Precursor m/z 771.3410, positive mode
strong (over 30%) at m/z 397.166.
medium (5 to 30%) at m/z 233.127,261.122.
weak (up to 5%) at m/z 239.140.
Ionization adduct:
[2M+Na]+
Suggest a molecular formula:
C19H23FN4O3
Instrument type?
Bruker timsTOF Pro 2
CE:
20/40/60 eV combined
CCS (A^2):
257.3
